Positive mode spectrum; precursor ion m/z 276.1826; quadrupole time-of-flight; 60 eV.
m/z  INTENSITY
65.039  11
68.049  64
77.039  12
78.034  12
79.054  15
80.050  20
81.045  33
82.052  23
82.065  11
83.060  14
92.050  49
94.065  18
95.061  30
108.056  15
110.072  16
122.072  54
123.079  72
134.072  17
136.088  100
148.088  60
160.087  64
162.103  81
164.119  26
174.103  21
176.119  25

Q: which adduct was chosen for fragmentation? [M+H]+
Determine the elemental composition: C14H21N5O
Main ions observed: 162.103 C9H12N3+; 160.087 C9H10N3+; 148.088 C8H10N3+; 136.088 C7H10N3+; 68.049 C4H6N+
Tentative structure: C=CCNC(=O)N1CCCC(c2n[nH]c(C3CC3)n2)C1
